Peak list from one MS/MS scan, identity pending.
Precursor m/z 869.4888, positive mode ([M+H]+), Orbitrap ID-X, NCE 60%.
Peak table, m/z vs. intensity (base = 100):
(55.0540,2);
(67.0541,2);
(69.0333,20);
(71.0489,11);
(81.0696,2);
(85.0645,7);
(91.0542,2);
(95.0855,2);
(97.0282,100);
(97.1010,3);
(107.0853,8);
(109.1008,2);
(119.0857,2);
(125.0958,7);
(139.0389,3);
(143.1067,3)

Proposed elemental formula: C45H72O16
Name: Isoastragaloside I
Enter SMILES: C1(O)C(O)C(CO)OC(OC2CC3C4(C)CC(O)C(C5(C)CCC(C(C)(C)O)O5)C4(C)CCC34CC43CCC(OC4OCC(OC(C)=O)C(O)C4OC(C)=O)C(C)(C)C23)C1O
Common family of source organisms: Fabaceae
